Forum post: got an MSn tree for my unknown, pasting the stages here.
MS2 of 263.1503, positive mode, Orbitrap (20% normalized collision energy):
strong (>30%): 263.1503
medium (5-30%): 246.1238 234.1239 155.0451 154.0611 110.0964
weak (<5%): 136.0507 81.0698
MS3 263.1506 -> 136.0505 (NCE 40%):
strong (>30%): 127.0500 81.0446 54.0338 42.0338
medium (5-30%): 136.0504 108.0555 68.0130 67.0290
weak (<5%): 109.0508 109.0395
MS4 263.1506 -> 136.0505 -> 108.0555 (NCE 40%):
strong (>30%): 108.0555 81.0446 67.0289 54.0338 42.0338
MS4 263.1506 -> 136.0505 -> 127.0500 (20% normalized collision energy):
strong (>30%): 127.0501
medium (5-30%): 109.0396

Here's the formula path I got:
C13H19N4O2+ -(C7H13NO)-> C6H6N3O+ -(CO)-> C5H6N3+
What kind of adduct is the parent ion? [M+H]+. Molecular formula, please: C13H18N4O2. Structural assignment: Cn1cc(C(=O)NC2CCNC23CCC3)ncc1=O.
